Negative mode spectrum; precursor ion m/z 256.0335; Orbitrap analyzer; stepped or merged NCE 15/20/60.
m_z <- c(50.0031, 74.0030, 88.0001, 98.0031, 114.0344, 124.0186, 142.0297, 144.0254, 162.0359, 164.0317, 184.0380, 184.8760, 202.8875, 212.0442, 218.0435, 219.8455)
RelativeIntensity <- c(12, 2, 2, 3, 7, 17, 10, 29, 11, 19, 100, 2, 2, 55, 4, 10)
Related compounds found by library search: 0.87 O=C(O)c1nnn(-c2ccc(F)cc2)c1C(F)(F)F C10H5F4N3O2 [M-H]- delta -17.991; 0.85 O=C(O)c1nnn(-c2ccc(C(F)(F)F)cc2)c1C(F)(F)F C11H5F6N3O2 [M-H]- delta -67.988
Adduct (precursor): [M-H]-
Identify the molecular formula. C10H6F3N3O2
Major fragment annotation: 212.0442 C9H5F3N3-
Annotated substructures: carboxylic acid; benzene ring; trifluoromethyl
Connectivity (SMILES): O=C(O)c1nnn(-c2ccccc2)c1C(F)(F)F
